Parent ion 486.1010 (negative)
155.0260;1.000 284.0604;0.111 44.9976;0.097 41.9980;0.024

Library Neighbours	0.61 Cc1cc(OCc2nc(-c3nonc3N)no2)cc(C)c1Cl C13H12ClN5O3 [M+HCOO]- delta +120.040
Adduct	[M+HCOO]-
Candidate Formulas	C21H20ClN5O2S (+0.4 ppm), C15H21F2N3O8S (+2.4 ppm), C17H18F6N3O2P (-2.9 ppm); 137 CHNOPSFCl formulas within 5 ppm
Formula	C21H20ClN5O2S
Fragments	284.0604 C13H10N5OS-
Diagnostic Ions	41.9980 = cyanate
Groups	amide, benzene ring, aryl chloride
Smiles	Cc1cc(C)c(OCC(=O)NCc2ccc(-c3nn4c(C)nnc4s3)cc2)c(Cl)c1
Name	2-(2-chloro-4,6-dimethylphenoxy)-N-[4-(3-methyl[1,2,4]triazolo[3,4-b][1,3,4]thiadiazol-6-yl)benzyl]acetamide
Instrument	Orbitrap ID-X
Collision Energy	20% (normalized)
